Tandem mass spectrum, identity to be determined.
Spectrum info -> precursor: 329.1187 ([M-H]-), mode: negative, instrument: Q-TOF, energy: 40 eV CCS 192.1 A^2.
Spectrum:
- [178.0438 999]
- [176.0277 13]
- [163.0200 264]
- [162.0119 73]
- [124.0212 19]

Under [M-H]-, neutral M equals 329.1187 + 1.0073 = 330.1260 Da.
formula_candidates=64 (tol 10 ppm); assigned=C15H18N6OS; error=-0.9 ppm; rdbe=10
What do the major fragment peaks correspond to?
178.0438 C8H8N3S-, loss of C7H9N3O
162.0119 C7H4N3S-, loss of C8H13N3O
Here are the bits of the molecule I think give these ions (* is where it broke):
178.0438 *Nc1ncnc2sc(CC)cc12
ID: CCc1cc2c(NCc3cnc(COC)nc3N)ncnc2s1  FORMULA: C15H18N6OS
